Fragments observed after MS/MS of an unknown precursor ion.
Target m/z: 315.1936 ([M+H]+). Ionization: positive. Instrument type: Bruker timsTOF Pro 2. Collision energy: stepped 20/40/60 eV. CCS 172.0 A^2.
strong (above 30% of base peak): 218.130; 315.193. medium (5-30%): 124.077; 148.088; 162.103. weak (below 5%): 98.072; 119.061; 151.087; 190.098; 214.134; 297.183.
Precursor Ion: C16H23N6O+
Fragments: 218.130 C12H16N3O+, 162.103 C9H12N3+, 148.088 C8H10N3+
Formula: C16H22N6O
Rdbe: 9
Smiles: C1N(c2ccnc(C3CC3)n2)CCCC1(O)Cc1nncn1C
Name: 1-(2-cyclopropylpyrimidin-4-yl)-3-[(4-methyl-4H-1,2,4-triazol-3-yl)methyl]piperidin-3-ol
